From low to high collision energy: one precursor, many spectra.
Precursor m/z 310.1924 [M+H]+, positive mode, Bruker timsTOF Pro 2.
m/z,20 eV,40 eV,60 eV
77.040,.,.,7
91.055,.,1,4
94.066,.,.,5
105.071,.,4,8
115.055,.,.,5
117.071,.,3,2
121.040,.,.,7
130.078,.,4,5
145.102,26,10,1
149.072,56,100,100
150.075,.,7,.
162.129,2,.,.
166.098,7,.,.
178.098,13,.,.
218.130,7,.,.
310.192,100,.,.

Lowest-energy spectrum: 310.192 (C19H24N3O+) on top. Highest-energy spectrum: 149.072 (C8H9N2O+) on top.
Give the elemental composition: C19H23N3O. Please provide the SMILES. Cc1ccccc1C1CCCN1C(=O)c1[nH]nc2c1CCCC2. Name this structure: 3-[2-(2-methylphenyl)pyrrolidine-1-carbonyl]-4,5,6,7-tetrahydro-2H-indazole.
